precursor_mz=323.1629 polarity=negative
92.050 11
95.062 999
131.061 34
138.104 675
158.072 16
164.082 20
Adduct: [M-H]-
Formula: C17H20N6O
Precursor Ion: C17H19N6O-
Fragments: 138.104 C7H12N3-; 95.062 C5H7N2-
Rdbe: 11
Groups: urea, benzene ring, pyrazole
Smiles: Cc1cc(CC(C)NC(=O)Nc2cnn(-c3ccccc3)c2)n[nH]1
Instrument: Bruker timsTOF Pro 2
Collision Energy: 40 eV
Ccs: 181.1
